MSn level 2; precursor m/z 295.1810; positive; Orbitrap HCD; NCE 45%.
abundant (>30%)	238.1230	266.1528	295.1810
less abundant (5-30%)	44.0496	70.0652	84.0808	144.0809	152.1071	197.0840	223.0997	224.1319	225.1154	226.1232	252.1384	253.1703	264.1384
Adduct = [M+H]+
Fragments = 253.1703 C17H21N2+, 252.1384 C17H18NO+, 238.1230 C16H16NO+, 226.1232 C15H16NO+, 144.0809 C10H10N+, 84.0808 C5H10N+, 70.0652 C4H8N+, 44.0496 C2H6N+
Formula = C19H22N2O
Class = Alkaloids and derivatives > Eburnan-type alkaloids
Smiles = CCC12CCCN3CCc4c(n(c5ccccc45)C(=O)C1)C32
Name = eburnamonine
Main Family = Apocynaceae
